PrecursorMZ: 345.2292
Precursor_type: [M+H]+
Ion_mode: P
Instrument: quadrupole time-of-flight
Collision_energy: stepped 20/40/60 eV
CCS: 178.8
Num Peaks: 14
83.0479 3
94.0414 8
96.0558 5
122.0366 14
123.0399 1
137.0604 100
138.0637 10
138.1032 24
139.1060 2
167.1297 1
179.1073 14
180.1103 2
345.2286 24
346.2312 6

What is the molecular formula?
C19H28N4O2
Predicted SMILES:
COc1cc(CNCc2nnc3n2CCCCC3)ccc1OC(C)C
